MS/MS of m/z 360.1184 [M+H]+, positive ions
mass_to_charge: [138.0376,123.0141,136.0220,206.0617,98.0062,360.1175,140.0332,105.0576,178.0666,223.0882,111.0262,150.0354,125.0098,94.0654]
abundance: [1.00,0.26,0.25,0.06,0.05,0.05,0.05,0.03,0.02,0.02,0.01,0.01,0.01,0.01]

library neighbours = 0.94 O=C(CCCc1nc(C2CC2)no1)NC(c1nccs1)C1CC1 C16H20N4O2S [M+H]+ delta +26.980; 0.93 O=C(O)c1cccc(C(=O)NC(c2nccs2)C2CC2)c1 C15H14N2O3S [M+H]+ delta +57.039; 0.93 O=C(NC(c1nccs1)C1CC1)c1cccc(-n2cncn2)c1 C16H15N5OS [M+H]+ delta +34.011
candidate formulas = C18H18FN3O2S (+2.1 ppm), C10H22FN5O4S2 (+3.9 ppm), C15H16F3N3O4 (+5.1 ppm), C16H22ClNO6 (-6.8 ppm); 93 CHNOPSFCl formulas within 10 ppm
formula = C18H18FN3O2S
groups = amide; lactam; benzene ring; thiazole; aryl fluoride
smiles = c1cc(N2CCCC2=O)cc(C(=O)NC(c2nccs2)C2CC2)c1F
instrument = Bruker timsTOF Pro 2
collision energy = 20/40/60 eV combined
ccs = 186.2
